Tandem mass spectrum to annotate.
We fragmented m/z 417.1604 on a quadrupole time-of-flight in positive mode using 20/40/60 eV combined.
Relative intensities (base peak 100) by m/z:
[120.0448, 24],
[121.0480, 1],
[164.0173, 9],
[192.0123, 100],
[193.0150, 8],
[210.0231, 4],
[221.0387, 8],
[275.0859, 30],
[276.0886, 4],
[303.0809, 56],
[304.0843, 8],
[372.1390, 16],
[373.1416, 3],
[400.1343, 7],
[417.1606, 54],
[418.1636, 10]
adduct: [M+H]+
neutral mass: 416.1518
precursor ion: C20H25N4O4S+
fragments: 303.0809 C15H15N2O3S+, 275.0859 C14H15N2O2S+, 192.0123 C9H6NO2S+
formula: C20H24N4O4S
rdbe: 11
groups: amide; piperidine; pyrrolidine; furan; thiazole
smiles: Cc1ccc(-c2nc(C(=O)N3CCC(C(=O)N4CCCC4C(N)=O)CC3)cs2)o1
